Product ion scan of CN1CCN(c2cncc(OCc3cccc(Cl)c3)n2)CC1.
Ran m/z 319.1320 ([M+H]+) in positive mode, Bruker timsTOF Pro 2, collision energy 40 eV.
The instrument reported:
Peak m/z | rel. int. | assignment
125.016 | 100 | C7H6Cl+
179.093 | 8 | C8H11N4O+
70.065 | 6 | C4H8N+
89.039 | 5 | C7H5+
82.065 | 4 | C5H8N+
178.085 | 3 | C8H10N4O+
83.072 | 3 | C5H9N+
CCS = 170.1
